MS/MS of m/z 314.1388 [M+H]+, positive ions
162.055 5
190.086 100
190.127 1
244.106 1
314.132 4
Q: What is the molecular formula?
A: C18H19NO4
Q: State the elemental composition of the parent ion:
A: C18H20NO4+
Q: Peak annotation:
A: 190.086 C11H12NO2+; 162.055 C9H8NO2+
Q: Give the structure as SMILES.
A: COc1ccccc1OCCCn1c(=O)oc2ccc(C)cc21
Q: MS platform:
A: Orbitrap ID-X
Q: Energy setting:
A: NCE 15
